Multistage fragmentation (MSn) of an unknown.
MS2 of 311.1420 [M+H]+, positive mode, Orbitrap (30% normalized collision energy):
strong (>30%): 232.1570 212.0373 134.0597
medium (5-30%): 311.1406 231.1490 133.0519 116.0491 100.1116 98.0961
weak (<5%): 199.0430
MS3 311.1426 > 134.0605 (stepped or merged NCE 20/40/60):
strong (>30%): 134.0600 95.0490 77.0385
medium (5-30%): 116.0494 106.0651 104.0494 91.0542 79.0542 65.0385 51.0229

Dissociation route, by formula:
C15H23N2O3S+ -(C7H15NO2S)-> C8H8NO+
Question: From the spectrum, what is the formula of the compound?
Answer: C15H22N2O3S
Question: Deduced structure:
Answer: c1ccc(N(C)S(C)(=O)=O)c(C(=O)N2CCC(C)CC2)c1
